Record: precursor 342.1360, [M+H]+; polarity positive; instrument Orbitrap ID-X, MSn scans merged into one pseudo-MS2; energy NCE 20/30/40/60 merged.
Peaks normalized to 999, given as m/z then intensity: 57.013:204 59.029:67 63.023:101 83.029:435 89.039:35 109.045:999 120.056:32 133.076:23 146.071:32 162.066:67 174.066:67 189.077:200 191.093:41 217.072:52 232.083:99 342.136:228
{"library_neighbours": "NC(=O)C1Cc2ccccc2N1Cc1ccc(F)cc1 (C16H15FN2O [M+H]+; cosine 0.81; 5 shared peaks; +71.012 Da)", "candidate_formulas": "C10H24N5O4PS (+0.2 ppm), C17H16FN5O2 (-0.2 ppm), C11H24ClN5O3S (-0.3 ppm), C10H21F5N3O2P (-1.3 ppm), C14H25F2NO2S2 (-2.2 ppm); 27 CHNOPSFCl formulas within 5 ppm", "formula": "C17H16FN5O2", "precursor_ion": "C17H17FN5O2+", "diagnostic_ions": "109.045 = fluorobenzyl", "rdbe": "12", "groups": "urea; benzene ring; pyrazole; pyrimidine; aryl fluoride", "smiles": "O=C(NCc1ccc(F)cc1)N1CCc2nc3cc[nH]n3c(=O)c2C1", "name": "N-(4-fluorobenzyl)-9-oxo-1,5,6,9-tetrahydropyrazolo[1,5-a]pyrido[4,3-d]pyrimidine-7(8H)-carboxamide"}
